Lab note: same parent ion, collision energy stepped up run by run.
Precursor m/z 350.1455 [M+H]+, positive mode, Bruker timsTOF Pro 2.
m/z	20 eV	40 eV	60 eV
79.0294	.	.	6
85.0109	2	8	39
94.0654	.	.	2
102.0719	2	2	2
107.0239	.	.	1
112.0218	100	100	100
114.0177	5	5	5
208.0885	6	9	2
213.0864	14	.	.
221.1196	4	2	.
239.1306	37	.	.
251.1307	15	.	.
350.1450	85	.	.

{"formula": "C16H20FN5OS", "smiles": "Cc1ncsc1CN1CC(F)CC1CN(C)C(=O)c1cnccn1"}
